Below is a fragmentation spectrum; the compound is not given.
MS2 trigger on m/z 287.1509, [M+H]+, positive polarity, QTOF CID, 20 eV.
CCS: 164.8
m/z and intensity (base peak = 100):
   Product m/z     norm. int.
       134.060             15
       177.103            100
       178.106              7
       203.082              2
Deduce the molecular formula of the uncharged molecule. C15H18N4O2. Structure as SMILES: CN(Cc1cccc(C(N)=O)c1)Cc1nnc(C2CC2)o1.
